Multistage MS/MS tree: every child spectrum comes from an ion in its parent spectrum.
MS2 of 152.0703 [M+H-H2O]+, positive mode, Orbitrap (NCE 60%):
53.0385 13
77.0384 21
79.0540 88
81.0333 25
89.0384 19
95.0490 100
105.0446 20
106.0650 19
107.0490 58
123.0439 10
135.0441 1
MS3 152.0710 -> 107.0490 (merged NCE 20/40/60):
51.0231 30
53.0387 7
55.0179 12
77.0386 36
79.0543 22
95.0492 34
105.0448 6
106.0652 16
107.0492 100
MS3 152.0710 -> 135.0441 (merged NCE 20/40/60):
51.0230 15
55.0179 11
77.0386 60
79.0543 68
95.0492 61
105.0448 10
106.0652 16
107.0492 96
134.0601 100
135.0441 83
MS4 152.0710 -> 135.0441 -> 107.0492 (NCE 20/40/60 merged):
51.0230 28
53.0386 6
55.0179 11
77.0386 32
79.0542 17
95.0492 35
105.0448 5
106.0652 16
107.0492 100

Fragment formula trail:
C8H10NO2+ -(CH3NO)-> C7H7O+
C8H10NO2+ -(H3N)-> C8H7O2+ -(CO)-> C7H7O+
What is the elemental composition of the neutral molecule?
C8H11NO3
SMILES:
NCC(O)c1ccc(O)c(O)c1
Proper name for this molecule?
norepinephrine
Natural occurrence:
Vicia faba, Portulaca oleracea, among others
